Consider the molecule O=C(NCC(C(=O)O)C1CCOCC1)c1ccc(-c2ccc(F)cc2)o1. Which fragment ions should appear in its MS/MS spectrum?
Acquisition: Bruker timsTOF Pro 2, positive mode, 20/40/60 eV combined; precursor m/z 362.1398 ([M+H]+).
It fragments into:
strong (>30%): 95.049 [C6H7O+] 133.045 [C9H6F+] 139.076 189.035 [C11H6FO2+] 344.130 [C19H19FNO4+]
medium (5-30%): 218.062 [C12H9FNO2+]
